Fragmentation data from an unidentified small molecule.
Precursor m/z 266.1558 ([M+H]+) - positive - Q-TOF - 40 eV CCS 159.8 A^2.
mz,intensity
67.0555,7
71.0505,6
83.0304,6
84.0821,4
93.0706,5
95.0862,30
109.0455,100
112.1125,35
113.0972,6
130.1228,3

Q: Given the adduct [M+H]+, what is the neutral mass? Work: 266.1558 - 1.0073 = 265.1485 Da.
Candidates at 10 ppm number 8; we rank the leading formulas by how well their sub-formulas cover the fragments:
C15H20FNO2 +2.7 ppm, 100%
C8H17F2N7O +8.5 ppm, 50%
C12H21F2NO3 -1.6 ppm, 48%
C15H23NOS -5.7 ppm, 47%
C18H19NO +7.0 ppm, 47%
The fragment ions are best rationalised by C15H20FNO2 (delta +2.7 ppm, RDBE 6).
Explaining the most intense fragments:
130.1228 C7H16NO+, loss of C8H5FO
113.0972 C7H13O+, loss of C8H8FNO
112.1125 C7H14N+, loss of C8H7FO2
109.0455 C7H6F+, loss of C8H15NO2; fluorobenzyl
95.0862 C7H11+, loss of C8H10FNO2
84.0821 C5H10N+, loss of C10H11FO2
71.0505 C4H7O+, loss of C11H14FNO
67.0555 C5H7+, loss of C10H14FNO2
Structural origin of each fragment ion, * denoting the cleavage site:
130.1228 *N1CCCC1(CC)CO
113.0972 *CCCC(*)(CC)CO
112.1125 *CC1(CC)CCCN1*
109.0455 *Cc1cccc(F)c1
The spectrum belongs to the C15H20FNO2 compound CCC1(CO)CCCN1C(=O)Cc1cccc(F)c1.
